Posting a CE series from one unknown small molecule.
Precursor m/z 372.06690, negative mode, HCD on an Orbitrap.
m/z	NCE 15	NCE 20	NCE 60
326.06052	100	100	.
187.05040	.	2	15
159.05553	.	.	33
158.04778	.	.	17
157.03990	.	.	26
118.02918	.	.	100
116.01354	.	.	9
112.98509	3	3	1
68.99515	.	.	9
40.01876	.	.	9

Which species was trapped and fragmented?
[M+HCOO]-
Assign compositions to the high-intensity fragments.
326.06052 C16H12N3O3S-; 187.05040 C10H7N2O2-; 159.05553 C9H7N2O-; 157.03990 C9H5N2O-
Identify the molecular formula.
C16H13N3O3S
Structural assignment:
O=C(NCc1ccsc1)c1cc(-c2ccc3c(c2)OCO3)n[nH]1
